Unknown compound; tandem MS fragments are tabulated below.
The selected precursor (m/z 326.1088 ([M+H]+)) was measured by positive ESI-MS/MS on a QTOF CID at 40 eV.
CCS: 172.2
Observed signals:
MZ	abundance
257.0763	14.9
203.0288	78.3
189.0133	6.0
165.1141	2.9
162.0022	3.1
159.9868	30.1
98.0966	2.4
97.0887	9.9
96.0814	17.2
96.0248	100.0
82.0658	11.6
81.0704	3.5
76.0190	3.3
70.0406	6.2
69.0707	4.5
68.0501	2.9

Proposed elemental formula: C13H16FN5O2S. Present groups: sulfonamide, pyridine, piperidine, aryl fluoride. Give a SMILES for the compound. O=S(=O)(c1cncc(F)c1)N1CCCC(Cn2cncn2)C1.
